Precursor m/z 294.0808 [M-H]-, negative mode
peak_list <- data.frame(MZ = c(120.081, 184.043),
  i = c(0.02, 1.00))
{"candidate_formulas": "C12H11F2N5O2 (0.0 ppm), C14H17NO4S (+0.8 ppm), C14H15ClFN3O (-2.3 ppm), C7H14F5N5S (-3.2 ppm), C9H12F3N5O3 (-3.9 ppm); 19 CHNOPSFCl formulas within 5 ppm", "formula": "C14H17NO4S", "fragments": "184.043 C8H10NO2S-", "smiles": "Cc1ccc(S(=O)(=O)NC2C=CC(C(=O)O)C2)cc1C", "instrument": "Orbitrap ID-X", "collision_energy": "NCE 30%"}
